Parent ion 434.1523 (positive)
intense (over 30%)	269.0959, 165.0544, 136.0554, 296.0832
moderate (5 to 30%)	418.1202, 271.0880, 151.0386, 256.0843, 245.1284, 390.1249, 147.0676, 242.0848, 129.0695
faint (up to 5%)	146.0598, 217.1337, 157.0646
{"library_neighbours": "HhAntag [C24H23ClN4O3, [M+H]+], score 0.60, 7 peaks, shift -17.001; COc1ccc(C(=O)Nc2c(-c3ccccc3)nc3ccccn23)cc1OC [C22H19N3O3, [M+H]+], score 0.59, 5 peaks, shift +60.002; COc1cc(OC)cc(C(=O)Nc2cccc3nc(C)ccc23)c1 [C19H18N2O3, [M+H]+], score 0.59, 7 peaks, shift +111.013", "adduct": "[M+H]+", "formula": "C24H20FN3O4", "precursor_ion": "C24H21FN3O4+", "fragments": "418.1202 C23H17FN3O4+, 390.1249 C22H17FN3O3+, 296.0832 C16H11FN3O2+, 165.0544 C9H9O3+, 151.0386 C8H7O3+", "groups": "amide; methoxy; benzene ring; pyrimidine; aryl fluoride", "smiles": "COc1ccc(C(=O)Nc2ccc3nc(C)n(-c4ccc(F)cc4)c(=O)c3c2)c(OC)c1", "instrument": "Orbitrap ID-X", "collision_energy": "NCE 60%"}
